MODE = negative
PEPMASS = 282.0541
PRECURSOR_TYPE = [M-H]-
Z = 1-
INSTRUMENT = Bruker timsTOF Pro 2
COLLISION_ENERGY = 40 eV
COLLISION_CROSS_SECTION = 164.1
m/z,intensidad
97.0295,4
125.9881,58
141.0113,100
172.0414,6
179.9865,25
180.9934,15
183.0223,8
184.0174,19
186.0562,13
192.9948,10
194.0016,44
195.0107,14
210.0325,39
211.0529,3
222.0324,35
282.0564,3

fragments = 222.0324 C11H9ClNO2-, 210.0325 C10H9ClNO2-, 194.0016 C9H5ClNO2-, 141.0113 C7H6ClO-, 125.9881 C6H3ClO-
neutral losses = C4H8O2 (C4H8O2) to 194.0016
formula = C13H14ClNO4
rdbe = 7
groups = carboxylic acid; amide; methoxy; benzene ring; aryl chloride
smiles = OC(=O)C1CC(NC(=O)c2ccc(Cl)c(OC)c2)C1
